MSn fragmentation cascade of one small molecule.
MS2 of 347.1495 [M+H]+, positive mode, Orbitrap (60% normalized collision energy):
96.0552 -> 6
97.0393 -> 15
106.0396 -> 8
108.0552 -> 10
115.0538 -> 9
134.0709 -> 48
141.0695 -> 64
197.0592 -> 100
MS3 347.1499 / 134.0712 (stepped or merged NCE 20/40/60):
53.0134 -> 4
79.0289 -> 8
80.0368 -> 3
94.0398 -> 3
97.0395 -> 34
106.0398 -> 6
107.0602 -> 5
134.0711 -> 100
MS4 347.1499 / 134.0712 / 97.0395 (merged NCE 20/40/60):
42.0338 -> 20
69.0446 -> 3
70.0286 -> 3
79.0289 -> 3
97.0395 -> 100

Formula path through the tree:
C20H19N4O2+, minus C13H11NO2 gives C7H8N3+
Write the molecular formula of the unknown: C20H18N4O2
Translate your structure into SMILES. O=C(c1ccc(Oc2ccccc2)cc1)N1CC(Nc2ncccn2)C1
